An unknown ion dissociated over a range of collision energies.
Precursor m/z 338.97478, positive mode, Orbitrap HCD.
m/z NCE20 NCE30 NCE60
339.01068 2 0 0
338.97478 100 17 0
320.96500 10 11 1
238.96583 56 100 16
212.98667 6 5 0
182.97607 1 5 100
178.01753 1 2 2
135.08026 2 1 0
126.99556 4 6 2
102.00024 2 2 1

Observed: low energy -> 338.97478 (C14H9Cl2N2O2S+) base peak; high energy -> 182.97607 (C9H5Cl2+) base peak.
Adduct: [M+H]+
Formula: C14H8Cl2N2O2S
Smiles: O=C(Nc1nccs1)c1ccc(-c2ccc(Cl)cc2Cl)o1
